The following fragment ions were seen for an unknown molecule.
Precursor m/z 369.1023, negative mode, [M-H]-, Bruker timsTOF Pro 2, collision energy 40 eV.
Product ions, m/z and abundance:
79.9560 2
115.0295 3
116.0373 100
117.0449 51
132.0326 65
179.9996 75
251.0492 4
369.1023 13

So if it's [M-H]-, the molecule itself is 369.1023 + 1.0073 = 370.1096 Da.
Candidates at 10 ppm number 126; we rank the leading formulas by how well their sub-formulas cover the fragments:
C18H18N4O3S -1.0 ppm, 100%
C11H12F6N8 +1.8 ppm, 99%
C15H16F2N4O5 +1.9 ppm, 99%
C18H15F5N2O -2.4 ppm, 99%
No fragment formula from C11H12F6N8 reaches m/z 79.9560, yet C18H18N4O3S explains it as O3S-.
Fragment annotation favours C18H18N4O3S, with a -1.0 ppm error and RDBE of 12.
With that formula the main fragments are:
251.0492 C11H11N2O3S-, loss of C7H6N2
179.9996 C7H4N2O2S-, loss of C11H13N2O
117.0449 C7H5N2-, loss of C11H12N2O3S
115.0295 C7H3N2-, loss of C11H14N2O3S
Annotated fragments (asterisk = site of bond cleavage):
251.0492 *S(=O)(=O)N1CCNC(=O)CC1c1ccccc1
179.9996 *S(=O)(=O)c1c[nH]c2ncccc12
117.0449 *c1c[nH]c2ncccc12
115.0295 *c1c[nH]c2ncccc12
Spectrum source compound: O=C1CC(c2ccccc2)N(S(=O)(=O)c2c[nH]c3ncccc23)CCN1, C18H18N4O3S.
The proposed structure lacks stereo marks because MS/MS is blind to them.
